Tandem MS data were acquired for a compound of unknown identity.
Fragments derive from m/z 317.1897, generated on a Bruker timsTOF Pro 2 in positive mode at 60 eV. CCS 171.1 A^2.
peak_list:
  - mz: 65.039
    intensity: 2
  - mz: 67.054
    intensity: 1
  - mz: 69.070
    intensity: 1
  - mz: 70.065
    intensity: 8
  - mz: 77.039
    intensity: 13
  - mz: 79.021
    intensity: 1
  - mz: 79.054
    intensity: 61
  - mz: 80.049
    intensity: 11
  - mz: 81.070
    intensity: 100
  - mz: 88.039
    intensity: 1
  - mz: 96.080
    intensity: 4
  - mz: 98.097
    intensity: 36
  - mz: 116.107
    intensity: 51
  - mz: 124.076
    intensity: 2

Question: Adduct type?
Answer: [M+H]+
Question: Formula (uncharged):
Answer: C15H28N2O3S
Question: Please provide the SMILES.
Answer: CCS(=O)C1CCCCC1NC(=O)N1CCCC(CO)C1
